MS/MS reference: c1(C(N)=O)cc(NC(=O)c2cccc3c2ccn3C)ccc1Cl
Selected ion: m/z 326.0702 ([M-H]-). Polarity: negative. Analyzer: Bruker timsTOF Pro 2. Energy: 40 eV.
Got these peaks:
strong (>30%): 115.043 197.072 247.087 283.065
medium (5-30%): 130.066 151.990 310.036 326.071
weak (<5%): 114.035 116.014 194.996 220.076 232.077 267.032
